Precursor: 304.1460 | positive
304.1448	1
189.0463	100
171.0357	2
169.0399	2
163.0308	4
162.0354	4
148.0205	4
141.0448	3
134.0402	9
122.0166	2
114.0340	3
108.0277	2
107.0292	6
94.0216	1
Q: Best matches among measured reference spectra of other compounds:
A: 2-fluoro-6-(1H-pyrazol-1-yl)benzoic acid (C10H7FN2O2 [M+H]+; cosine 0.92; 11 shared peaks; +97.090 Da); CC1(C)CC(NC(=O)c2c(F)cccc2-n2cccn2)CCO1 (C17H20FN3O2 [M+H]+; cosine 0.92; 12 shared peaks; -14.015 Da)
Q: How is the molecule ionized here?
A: [M+H]+
Q: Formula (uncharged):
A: C16H18FN3O2
Q: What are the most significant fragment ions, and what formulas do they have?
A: 189.0463 C10H6FN2O+, 162.0354 C9H5FNO+, 148.0205 C8H3FNO+, 141.0448 C9H5N2+, 134.0402 C8H5FN+, 107.0292 C7H4F+
Q: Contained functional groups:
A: amide; benzene ring; pyrazole; aryl fluoride
Q: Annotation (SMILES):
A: O=C(NCCC1CCOC1)c1c(F)cccc1-n1cccn1
Q: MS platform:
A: Bruker timsTOF Pro 2
Q: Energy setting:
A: stepped 20/40/60 eV
Q: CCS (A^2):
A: 163.5
